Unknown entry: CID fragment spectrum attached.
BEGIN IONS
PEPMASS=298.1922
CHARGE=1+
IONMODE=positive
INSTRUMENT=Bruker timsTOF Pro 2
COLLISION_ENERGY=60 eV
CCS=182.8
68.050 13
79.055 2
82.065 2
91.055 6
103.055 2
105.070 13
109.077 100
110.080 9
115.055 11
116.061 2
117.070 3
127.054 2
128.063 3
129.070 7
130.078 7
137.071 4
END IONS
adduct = [M+H]+
neutral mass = 297.1841
fragments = 137.071 C7H9N2O+, 130.078 C10H10+, 129.070 C10H9+, 115.055 C9H7+, 109.077 C6H9N2+, 105.070 C8H9+, 91.055 C7H7+, 68.050 C4H6N+
formula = C18H23N3O
rdbe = 9
groups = amide, benzene ring, pyrrolidine, pyrazole
smiles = Cc1ccccc1C1CCN(C(=O)Cc2c(C)n[nH]c2C)C1
